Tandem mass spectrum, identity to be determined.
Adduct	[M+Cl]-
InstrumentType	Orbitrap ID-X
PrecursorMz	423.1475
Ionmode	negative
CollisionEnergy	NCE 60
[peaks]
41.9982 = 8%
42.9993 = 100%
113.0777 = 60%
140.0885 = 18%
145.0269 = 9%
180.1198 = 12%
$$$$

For [M+Cl]- the neutral molecule weighs 423.1475 - 34.9694 = 388.1781.
Allowing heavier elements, C17H24BF3N2O4 fits at -0.1 ppm (RDBE 6).
Going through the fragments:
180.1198 C9H15BNO2-, loss of C8H9ClF3NO2
145.0269 C7H4F3-, loss of C10H20BClN2O4
140.0885 C6H11BNO2-, loss of C11H13ClF3NO2
113.0777 C5H10BO2-, loss of C12H14ClF3N2O2
42.9993 BO2-, loss of C17H24ClF3N2O2
41.9982 CNO-, loss of C16H24BClF3NO3; cyanate
Substructures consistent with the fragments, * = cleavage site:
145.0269 *c1ccccc1C(F)(F)F
113.0777 *C(CC(C)C)B(O)O
The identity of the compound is CC(C)CC(NC(=O)C(C)(C)NC(=O)c1ccccc1C(F)(F)F)B(O)O, formula C17H24BF3N2O4.
